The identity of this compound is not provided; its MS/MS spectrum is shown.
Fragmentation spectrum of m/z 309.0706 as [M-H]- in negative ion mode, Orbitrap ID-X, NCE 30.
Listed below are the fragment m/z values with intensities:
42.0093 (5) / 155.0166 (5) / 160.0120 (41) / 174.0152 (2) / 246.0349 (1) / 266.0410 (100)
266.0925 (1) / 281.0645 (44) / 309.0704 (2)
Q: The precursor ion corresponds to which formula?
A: C12H8F3N6O-
Q: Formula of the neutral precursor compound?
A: C12H9F3N6O
Q: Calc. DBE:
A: 10
Q: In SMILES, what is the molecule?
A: COc1ccc(-n2nnnc2-c2cn[nH]c2C(F)(F)F)cc1
